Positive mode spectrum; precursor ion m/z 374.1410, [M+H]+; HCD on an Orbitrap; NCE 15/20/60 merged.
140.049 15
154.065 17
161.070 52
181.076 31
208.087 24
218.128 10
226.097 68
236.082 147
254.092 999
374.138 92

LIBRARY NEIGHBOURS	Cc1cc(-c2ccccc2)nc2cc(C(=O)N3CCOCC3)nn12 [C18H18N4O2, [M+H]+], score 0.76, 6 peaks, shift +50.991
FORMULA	C21H16FN5O
GROUPS	amide, benzene ring, pyrazole, pyrimidine, aryl fluoride
SMILES	Cc1cc(-c2ccccc2)nc2c(C(=O)NN=Cc3cccc(F)c3)cnn12
